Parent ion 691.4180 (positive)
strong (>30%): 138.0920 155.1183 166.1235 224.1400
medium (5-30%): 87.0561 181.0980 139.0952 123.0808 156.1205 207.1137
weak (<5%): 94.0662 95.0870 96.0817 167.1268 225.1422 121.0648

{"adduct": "[2M+H]+", "neutral_mass": "345.2052", "formula": "C19H27N3O3", "smiles": "Cc1cc(C)cc(OCCNC(=O)NC2CCC(=O)NC23CCC3)c1", "name": "1-[2-(3,5-dimethylphenoxy)ethyl]-3-{6-oxo-5-azaspiro[3.5]nonan-9-yl}urea", "instrument": "Bruker timsTOF Pro 2", "collision_energy": "60 eV", "ccs": "259.4"}
